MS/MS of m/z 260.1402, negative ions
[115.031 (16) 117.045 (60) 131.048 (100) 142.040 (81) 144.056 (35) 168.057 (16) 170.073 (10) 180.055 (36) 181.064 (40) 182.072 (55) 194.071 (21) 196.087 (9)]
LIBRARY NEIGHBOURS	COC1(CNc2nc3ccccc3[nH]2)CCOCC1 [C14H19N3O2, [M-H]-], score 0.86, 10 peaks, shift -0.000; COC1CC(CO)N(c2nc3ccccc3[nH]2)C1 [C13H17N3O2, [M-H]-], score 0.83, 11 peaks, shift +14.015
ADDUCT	[M-H]-
CANDIDATE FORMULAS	C14H19N3O2 (-1.0 ppm), C9H20ClN7 (+2.3 ppm), C9H19F4N3O (+4.0 ppm), C12H18F3N3 (+8.4 ppm), C10H15N9 (+9.3 ppm); 10 CHNOPSFCl formulas within 10 ppm
FORMULA	C14H19N3O2
FRAGMENTS	182.072 C11H8N3-; 180.055 C11H6N3-; 144.056 C8H6N3-; 142.040 C8H4N3-; 117.045 C7H5N2-
SMILES	COCC1CC(OC)CN1c1nc2ccccc2[nH]1
INSTRUMENT	Bruker timsTOF Pro 2
COLLISION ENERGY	60 eV
CCS	165.2
